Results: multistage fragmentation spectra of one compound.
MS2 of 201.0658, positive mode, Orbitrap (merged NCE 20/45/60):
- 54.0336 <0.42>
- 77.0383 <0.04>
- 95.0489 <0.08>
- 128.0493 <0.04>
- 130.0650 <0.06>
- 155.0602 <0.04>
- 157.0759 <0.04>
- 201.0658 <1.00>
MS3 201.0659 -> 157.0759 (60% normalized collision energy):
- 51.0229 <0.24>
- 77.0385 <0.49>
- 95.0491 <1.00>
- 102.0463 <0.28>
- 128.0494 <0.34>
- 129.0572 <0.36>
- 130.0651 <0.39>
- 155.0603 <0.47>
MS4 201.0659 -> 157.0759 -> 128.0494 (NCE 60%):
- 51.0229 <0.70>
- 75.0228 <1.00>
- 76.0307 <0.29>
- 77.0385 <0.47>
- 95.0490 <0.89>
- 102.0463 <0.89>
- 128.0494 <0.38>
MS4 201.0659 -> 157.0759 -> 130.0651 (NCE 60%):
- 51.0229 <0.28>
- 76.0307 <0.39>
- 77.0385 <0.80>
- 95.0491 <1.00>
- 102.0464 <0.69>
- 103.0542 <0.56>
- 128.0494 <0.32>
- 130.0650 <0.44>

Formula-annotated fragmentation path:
C11H9N2O2+ -(CO2)-> C10H9N2+ -(CH3N)-> C9H6N+
C11H9N2O2+ -(CO2)-> C10H9N2+ -(CHN)-> C9H8N+
Question: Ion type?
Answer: [M+H]+
Question: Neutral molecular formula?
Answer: C11H8N2O2
Question: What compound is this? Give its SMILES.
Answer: O=C(O)c1cnnc(-c2ccccc2)c1
